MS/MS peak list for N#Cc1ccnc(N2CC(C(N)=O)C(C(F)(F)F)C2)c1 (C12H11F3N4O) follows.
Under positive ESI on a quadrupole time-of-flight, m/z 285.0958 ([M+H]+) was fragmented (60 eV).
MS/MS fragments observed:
```text
ion at 76.0186, 22.0
ion at 89.0203, 8.3
ion at 101.0205, 5.8
ion at 103.0297, 100.0
ion at 105.0454, 8.6
ion at 132.0564, 29.3
ion at 143.0610, 10.8
ion at 144.0577, 8.8
ion at 170.0727, 11.8
ion at 173.0521, 6.4
ion at 180.0562, 15.7
ion at 200.0627, 10.0
```
